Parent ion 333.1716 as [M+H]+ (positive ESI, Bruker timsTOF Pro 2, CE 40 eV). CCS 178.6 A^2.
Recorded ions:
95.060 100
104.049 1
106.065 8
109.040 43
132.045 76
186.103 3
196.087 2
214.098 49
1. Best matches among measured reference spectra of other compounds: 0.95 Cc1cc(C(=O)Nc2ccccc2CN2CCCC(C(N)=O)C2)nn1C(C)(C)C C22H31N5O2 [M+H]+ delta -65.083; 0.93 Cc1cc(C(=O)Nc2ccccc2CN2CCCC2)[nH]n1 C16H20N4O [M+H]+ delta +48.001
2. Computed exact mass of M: 332.1637
3. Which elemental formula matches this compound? C20H20N4O
4. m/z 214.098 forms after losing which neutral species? C8H9N
5. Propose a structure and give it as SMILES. [nH]1nc(C)cc1C(=O)Nc1ccccc1CN1CCc2ccccc21
6. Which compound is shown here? N-{2-[(2,3-dihydro-1H-indol-1-yl)methyl]phenyl}-3-methyl-1H-pyrazole-5-carboxamide
